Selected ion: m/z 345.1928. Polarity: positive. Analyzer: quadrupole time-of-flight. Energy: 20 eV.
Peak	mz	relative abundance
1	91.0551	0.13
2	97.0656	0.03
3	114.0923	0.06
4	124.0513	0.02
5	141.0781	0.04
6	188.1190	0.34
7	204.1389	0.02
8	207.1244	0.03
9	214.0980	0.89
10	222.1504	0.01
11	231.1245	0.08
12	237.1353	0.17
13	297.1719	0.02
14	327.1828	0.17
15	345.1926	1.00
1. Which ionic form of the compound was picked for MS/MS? [M+H]+
2. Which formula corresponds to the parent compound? C18H24N4O3
3. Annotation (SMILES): Cc1cc(NC(=O)NCC2(O)CCOCC2)n(Cc2ccccc2)n1
